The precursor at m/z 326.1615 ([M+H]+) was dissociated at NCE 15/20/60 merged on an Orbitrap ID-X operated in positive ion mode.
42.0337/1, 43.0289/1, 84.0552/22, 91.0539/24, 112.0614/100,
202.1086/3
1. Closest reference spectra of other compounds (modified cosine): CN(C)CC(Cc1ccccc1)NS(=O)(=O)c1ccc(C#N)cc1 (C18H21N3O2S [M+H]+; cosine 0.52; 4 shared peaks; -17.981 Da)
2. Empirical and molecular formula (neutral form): C17H19N5O2
3. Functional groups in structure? methoxy; benzene ring
4. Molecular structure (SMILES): COc1cc(CNc2nnn(C)n2)ccc1OCc1ccccc1
